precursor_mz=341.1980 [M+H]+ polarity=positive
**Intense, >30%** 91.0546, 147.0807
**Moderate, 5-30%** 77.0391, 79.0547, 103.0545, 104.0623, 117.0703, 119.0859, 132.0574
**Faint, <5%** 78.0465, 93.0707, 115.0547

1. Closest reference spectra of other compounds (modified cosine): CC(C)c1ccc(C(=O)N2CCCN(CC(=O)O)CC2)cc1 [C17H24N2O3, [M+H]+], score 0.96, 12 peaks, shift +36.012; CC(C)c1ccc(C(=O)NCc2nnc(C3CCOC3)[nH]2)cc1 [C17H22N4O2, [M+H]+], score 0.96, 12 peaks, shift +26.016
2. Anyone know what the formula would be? C19H24N4O2
3. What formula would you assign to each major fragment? 147.0807 C10H11O+, 132.0574 C7H6N3+, 119.0859 C9H11+, 117.0703 C9H9+, 104.0623 C8H8+, 103.0545 C8H7+, 91.0546 C7H7+, 77.0391 C6H5+
4. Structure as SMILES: CC(C)c1ccc(C(=O)N2CCCC(c3cc(C(N)=O)[nH]n3)C2)cc1
5. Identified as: 3-{1-[4-(propan-2-yl)benzoyl]piperidin-3-yl}-1H-pyrazole-5-carboxamide
6. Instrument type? Bruker timsTOF Pro 2
7. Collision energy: 60 eV
8. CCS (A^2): 189.4
